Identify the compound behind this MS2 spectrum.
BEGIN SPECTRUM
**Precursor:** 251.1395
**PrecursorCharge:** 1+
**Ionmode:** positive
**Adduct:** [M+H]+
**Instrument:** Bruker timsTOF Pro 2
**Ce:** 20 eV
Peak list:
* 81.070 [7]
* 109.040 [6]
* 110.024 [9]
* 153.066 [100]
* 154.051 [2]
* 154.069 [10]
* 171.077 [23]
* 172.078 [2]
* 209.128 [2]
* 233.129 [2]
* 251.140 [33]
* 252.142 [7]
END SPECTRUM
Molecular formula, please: C13H18N2O3. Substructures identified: amide, morpholine. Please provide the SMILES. Cc1cc(C(=O)N2CCOC3CCCCC32)no1.
